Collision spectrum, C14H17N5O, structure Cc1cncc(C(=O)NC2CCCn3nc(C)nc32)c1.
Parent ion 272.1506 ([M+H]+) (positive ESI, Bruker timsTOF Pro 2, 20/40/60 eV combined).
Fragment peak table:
intense (> 30 %) at m/z 92.050 [C6H6N+],136.088 [C7H10N3+],272.151 [C14H18N5O+].
moderate (5–30 %) at m/z 65.039,68.050 [C4H6N+],120.045 [C7H6NO+].
faint (≤ 5 %) at m/z 69.045,137.072 [C7H9N2O+].
Collision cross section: 166.5
